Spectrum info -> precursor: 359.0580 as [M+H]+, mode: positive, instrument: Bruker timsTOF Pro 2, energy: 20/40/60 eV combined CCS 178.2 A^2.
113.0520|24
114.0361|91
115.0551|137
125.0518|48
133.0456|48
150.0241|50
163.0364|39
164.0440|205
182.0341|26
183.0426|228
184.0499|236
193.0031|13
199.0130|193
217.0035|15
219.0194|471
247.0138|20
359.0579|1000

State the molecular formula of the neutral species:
C16H11ClF4N2O
Best-matching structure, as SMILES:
c1(C(F)(F)F)ccc(Cl)c(C2(C(=O)Nc3ccncc3F)CC2)c1
